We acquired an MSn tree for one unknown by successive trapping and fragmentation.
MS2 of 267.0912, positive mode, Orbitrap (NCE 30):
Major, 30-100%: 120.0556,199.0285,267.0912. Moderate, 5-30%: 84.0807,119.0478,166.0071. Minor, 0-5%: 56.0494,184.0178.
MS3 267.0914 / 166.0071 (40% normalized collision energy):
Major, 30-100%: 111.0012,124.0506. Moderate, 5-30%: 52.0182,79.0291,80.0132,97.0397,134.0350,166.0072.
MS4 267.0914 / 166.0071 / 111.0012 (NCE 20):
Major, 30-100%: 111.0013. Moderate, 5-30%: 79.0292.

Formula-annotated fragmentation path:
C11H15N4O2S+, minus C5H11NO gives C6H4N3OS+, minus C2HNO gives C4H3N2S+
Precursor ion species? [M+H]+
Suggest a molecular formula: C11H14N4O2S
Compound: N-[(1R,2R)-2-ethylcyclopropyl]imidazo[1,2-b]pyridazine-3-sulfonamide
Structure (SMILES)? CCC1CC1NS(=O)(=O)c1cnc2cccnn12
